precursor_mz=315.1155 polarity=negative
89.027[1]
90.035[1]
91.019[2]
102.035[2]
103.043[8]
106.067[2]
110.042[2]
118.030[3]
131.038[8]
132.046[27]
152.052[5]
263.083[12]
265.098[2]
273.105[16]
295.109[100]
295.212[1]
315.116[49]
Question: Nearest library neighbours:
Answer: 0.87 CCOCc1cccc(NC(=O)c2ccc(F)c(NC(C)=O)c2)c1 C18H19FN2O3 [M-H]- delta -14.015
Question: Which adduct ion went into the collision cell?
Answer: [M-H]-
Question: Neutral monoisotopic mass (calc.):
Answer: 316.1223
Question: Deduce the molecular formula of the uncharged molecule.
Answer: C17H17FN2O3
Question: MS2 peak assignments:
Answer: 295.109 C17H15N2O3-; 273.105 C15H14FN2O2-; 132.046 C8H6NO-
Question: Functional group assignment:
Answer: amide, methoxy, benzene ring, aryl fluoride
Question: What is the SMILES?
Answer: COCc1ccc(NC(=O)c2ccc(F)c(NC(C)=O)c2)cc1
Question: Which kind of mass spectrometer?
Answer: Bruker timsTOF Pro 2
Question: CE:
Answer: 20/40/60 eV combined
Question: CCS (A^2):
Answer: 180.7
